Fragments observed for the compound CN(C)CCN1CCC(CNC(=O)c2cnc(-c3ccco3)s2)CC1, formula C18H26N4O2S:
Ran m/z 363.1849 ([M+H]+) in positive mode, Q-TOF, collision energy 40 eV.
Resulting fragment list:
177.9964 100
318.1282 80
150.0013 15
124.1126 12
275.0859 8
72.0813 7
167.1185 5
152.0169 4
261.0705 2
